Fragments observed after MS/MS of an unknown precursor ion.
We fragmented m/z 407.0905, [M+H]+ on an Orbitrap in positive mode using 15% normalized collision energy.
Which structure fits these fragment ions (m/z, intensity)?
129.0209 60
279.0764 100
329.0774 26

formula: C21H15ClN4O3
smiles: COc1ccc(NC(=O)c2ccc(C#N)cc2)c(C(=O)Nc2ccc(Cl)cn2)c1
